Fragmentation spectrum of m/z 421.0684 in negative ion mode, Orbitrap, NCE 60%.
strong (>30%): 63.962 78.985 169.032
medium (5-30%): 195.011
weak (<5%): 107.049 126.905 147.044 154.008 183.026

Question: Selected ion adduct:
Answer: [M-H]-
Question: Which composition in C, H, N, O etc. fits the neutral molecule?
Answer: C22H18N2O3S2
Question: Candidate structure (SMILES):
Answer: Cc1ccc(S(=O)(=O)CC(=O)Nc2nc(-c3ccc4ccccc4c3)cs2)cc1
